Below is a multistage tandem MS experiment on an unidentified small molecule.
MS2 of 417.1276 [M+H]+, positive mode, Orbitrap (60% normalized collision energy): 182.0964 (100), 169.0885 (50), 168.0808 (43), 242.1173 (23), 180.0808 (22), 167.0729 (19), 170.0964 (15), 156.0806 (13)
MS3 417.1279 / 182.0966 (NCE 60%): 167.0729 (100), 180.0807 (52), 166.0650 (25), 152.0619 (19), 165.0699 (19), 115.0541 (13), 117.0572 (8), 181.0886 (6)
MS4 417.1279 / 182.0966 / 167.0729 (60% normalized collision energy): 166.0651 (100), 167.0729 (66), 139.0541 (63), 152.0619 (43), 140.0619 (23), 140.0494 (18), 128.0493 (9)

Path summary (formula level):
C21H22FN2O4S+, minus C8H10FNO4S gives C13H12N+, minus CH3 gives C12H9N+
Question: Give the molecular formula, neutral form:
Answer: C21H21FN2O4S
Question: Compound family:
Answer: Organoheterocyclic compounds > Indoles and derivatives > Carbazoles
Question: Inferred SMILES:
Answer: O=C(O)CCn1c2c(c3ccccc31)CC(NS(=O)(=O)c1ccc(F)cc1)CC2
Question: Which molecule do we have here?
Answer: Ramatroban
